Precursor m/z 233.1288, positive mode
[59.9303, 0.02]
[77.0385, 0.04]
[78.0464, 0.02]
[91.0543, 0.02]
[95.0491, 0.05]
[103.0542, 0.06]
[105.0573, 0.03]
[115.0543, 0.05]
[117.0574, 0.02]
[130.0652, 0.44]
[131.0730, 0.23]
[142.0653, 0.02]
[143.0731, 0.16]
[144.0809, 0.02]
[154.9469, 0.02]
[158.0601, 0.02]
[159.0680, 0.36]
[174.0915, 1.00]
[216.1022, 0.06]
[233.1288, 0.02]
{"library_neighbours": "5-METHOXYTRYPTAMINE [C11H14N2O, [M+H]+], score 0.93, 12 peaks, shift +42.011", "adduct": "[M+H]+", "candidate_formulas": "C6H16N8S (-1.5 ppm), C13H16N2O2 (+1.5 ppm), C10H17FN2O3 (-3.4 ppm)", "formula": "C13H16N2O2", "class": "Indoles", "name": "Melatonin", "smiles": "c1c(OC)ccc2[nH]cc(CCNC(C)=O)c12", "reported_from": "Homo sapiens, Trigonella foenum-graecum, among others", "instrument": "Orbitrap ID-X, MSn scans merged into one pseudo-MS2", "collision_energy": "merged NCE 15/20/40/60"}
